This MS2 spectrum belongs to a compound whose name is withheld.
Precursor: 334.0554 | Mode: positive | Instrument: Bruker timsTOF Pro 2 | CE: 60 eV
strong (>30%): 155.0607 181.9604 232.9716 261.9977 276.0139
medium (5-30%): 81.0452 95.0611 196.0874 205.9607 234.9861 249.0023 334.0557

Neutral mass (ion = [M+H]+): 334.0554 - 1.0073 = 333.0481 Da.
Allowing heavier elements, C15H16BrN3O fits at +1.3 ppm (RDBE 9).
Interpreting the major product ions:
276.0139 C12H11BrN3+, loss of C3H6O
261.9977 C11H9BrN3+, loss of C4H8O
234.9861 C10H8BrN2+, loss of C5H9NO
232.9716 C10H6BrN2+, loss of C5H11NO
196.0874 C12H10N3+, loss of C3H7BrO
155.0607 C10H7N2+, loss of C5H10BrNO
81.0452 C4H5N2+, loss of C11H12BrNO
Cleavage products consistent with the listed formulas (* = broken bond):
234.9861 *c1ccnc(-c2ccc(Br)cc2)n1
232.9716 *c1ccnc(-c2ccc(Br)cc2)n1
155.0607 *c1ccc(-c2nccc(*)n2)cc1
81.0452 *c1ccnc(*)n1
It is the C15H16BrN3O compound drawn as Brc1ccc(-c2nccc(N3CCCOCC3)n2)cc1.
